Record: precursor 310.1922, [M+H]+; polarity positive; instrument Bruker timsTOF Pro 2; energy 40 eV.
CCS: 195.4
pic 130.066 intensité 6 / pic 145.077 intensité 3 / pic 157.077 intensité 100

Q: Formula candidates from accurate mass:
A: C19H23N3O (+2.6 ppm), C17H28NO2P (-2.7 ppm), C11H27N5O3S (+4.7 ppm), C14H29FNO3P (-6.4 ppm); 15 CHNOPSFCl formulas within 10 ppm
Q: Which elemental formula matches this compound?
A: C19H23N3O
Q: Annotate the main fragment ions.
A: 157.077 C10H9N2+, 145.077 C9H9N2+, 130.066 C9H8N+
Q: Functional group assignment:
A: amide; benzene ring; imidazole
Q: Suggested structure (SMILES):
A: O=C(NCc1ccc(-c2c[nH]cn2)cc1)C1CCC2(CC1)CC2
